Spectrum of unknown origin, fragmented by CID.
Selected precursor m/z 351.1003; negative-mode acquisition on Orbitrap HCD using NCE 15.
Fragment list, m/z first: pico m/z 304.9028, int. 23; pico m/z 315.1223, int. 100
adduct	[M+Cl]-
precursor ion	C18H20ClO5-
fragments	315.1223 C18H19O5-
formula	C18H20O5
rdbe	9
class	Phenylpropanoids and polyketides > Linear 1,3-diarylpropanoids > Chalcones and dihydrochalcones
np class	Shikimates and Phenylpropanoids > Flavonoids > Chalcones
smiles	COc1cc(OC)c(CCC(=O)c2ccc(O)cc2)c(OC)c1
name	Loureirin B
